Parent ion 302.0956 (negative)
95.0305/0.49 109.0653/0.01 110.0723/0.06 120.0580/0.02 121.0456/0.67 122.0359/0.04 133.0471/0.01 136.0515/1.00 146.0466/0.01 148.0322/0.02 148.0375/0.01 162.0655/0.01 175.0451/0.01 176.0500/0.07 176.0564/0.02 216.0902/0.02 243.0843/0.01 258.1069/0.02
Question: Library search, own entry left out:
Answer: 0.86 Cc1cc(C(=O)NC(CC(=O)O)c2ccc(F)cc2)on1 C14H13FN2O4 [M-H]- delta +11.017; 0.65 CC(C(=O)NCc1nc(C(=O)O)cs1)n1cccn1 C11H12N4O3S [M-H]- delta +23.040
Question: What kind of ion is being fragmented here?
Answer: [M-H]-
Question: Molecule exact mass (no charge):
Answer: 303.1019
Question: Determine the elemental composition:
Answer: C15H14FN3O3
Question: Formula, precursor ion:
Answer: C15H13FN3O3-
Question: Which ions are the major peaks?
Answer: 136.0515 C6H6N3O-, 122.0359 C5H4N3O-, 121.0456 C8H6F-, 110.0723 C5H8N3-, 95.0305 C6H4F-
Question: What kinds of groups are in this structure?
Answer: lactone; amide; benzene ring; pyrazole; aryl fluoride
Question: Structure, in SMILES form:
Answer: Cc1n[nH]c(C)c1NC(=O)C1Cc2ccc(F)cc2C(=O)O1
Question: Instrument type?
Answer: Bruker timsTOF Pro 2
Question: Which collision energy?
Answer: 40 eV
Question: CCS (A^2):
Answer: 171.6
